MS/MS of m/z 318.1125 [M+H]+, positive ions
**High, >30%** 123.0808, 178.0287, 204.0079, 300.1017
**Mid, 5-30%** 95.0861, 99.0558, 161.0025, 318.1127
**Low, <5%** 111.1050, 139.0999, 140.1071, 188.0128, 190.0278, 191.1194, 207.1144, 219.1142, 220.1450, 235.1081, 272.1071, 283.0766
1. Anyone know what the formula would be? C12H19N3O5S
2. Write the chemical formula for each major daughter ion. 300.1017 C12H18N3O4S+; 204.0079 C5H6N3O4S+; 161.0025 C4H5N2O3S+; 123.0808 C8H11O+; 95.0861 C7H11+
3. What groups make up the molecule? carboxylic acid; sulfonamide
4. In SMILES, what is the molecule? Cc1onc(N)c1S(=O)(=O)NC1CCCCCC1C(=O)O
5. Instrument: Bruker timsTOF Pro 2
6. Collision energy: 20 eV
7. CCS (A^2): 168.0
